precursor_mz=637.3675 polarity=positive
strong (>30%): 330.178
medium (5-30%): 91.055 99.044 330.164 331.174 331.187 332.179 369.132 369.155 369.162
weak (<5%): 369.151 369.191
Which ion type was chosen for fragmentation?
[2M+Na]+
Exact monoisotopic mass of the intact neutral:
307.1896
Provide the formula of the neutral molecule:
C16H25N3O3
Write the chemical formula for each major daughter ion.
330.178 C16H25N3NaO3+; 99.044 C5H7O2+; 91.055 C7H7+
Structural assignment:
COC(=O)C1(NC(=O)CCc2ccnn2C)CCCCCC1
Instrument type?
Bruker timsTOF Pro 2
Energy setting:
60 eV
Collision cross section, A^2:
245.6
